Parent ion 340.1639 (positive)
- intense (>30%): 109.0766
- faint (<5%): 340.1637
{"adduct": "[M+H]+", "neutral_mass": "339.1558", "candidate_formulas": "C17H20F3N3O (+2.3 ppm), C7H21F4N9S (-3.1 ppm), C16H25ClF3NO (-3.1 ppm), C12H23F2N5O2S (+7.6 ppm); 42 CHNOPSFCl formulas within 10 ppm", "formula": "C17H20F3N3O", "rdbe": "8", "smiles": "C1(c2ccccc2C(F)(F)F)CN(Cc2cnn(C)c2C)CCO1", "instrument": "Bruker timsTOF Pro 2", "collision_energy": "20 eV", "ccs": "175.5"}
